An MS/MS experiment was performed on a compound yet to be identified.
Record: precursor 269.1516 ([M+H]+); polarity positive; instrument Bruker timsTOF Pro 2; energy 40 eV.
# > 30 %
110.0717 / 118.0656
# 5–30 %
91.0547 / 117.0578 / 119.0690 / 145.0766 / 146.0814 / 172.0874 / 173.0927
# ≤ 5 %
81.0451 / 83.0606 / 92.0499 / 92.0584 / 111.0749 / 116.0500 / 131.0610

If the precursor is [M+H]+, then M = 269.1516 - 1.0073 = 268.1443 Da.
Mass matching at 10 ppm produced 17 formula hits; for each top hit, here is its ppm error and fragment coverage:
C11H17FN6O -1.7 ppm, 83%
C14H16N6 +2.5 ppm, 90%
C13H21ClN4 -4.3 ppm, 69%
C8H18F2N6O2 -6.0 ppm, 21%
C13H20N2O4 +7.5 ppm, 61%
C14H16N6 was retained as the molecular formula: +2.5 ppm, RDBE 10, best fragment agreement.
MS2 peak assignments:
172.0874 C10H10N3+, loss of C4H7N3
118.0656 C8H8N+, loss of C6H9N5
117.0578 C8H7N+, loss of C6H10N5
116.0500 C8H6N+, loss of C6H11N5
110.0717 C5H8N3+, loss of C9H9N3
91.0547 C7H7+, loss of C7H10N6; benzyl/tropylium
Each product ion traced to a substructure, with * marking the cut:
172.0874 *Cc1ccc(-n2cncn2)c(C)c1
118.0656 *NCc1ccc(*)c(C)c1
117.0578 *NCc1ccc(*)c(C)c1
116.0500 *NCc1ccc(*)c(C)c1
Identification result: 1-methyl-N-{[3-methyl-4-(1H-1,2,4-triazol-1-yl)phenyl]methyl}-1H-pyrazol-3-amine (C14H16N6) with SMILES Cc1cc(CNc2ccn(C)n2)ccc1-n1cncn1.
